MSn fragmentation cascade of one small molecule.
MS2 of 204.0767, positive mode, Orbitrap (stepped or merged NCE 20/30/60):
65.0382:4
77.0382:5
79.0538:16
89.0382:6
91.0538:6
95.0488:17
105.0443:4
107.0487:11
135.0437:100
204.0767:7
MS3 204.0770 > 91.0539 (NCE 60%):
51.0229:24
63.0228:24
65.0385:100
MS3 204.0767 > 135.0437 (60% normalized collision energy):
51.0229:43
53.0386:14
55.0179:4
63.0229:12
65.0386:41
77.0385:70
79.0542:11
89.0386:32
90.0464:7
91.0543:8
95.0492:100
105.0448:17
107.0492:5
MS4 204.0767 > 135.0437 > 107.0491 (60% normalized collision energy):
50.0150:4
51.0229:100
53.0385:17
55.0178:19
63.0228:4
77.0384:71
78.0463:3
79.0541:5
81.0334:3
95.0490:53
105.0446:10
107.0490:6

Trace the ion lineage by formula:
C10H10N3O2+ -(C3H3N3O2)-> C7H7+
C10H10N3O2+ -(C2H3N3)-> C8H7O2+ -(CO)-> C7H7O+
{"adduct": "[M+H]+", "formula": "C10H9N3O2", "smiles": "O=C(O)c1cccc(Cn2ccnn2)c1"}
